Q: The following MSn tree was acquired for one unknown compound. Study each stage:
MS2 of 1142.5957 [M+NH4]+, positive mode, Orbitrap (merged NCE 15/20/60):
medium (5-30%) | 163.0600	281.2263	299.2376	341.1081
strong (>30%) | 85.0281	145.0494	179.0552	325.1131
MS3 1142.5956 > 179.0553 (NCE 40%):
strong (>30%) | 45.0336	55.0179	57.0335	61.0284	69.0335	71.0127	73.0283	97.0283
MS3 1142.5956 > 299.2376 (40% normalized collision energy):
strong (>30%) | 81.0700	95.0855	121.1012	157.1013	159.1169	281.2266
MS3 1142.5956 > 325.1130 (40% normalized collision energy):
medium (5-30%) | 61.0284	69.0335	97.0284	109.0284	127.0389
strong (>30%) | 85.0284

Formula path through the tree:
C53H92NO25+ -(C47H81NO19)-> C6H11O6+
C53H92NO25+ -(C32H61NO24)-> C21H31O+
C53H92NO25+ -(C41H71NO15)-> C12H21O10+
{"formula": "C53H88O25", "smiles": "C1(OCC2OC(OC3C(C)OC(OC4C(C)OC(OC5CCC6(C)C(=CCC7C6CCC6(C)C(C(C)O)CCC76O)C5)CC4OC)C(O)C3OC)C(O)C(O)C2O)OC(COC2OC(CO)C(O)C(O)C2O)C(O)C(O)C1O"}
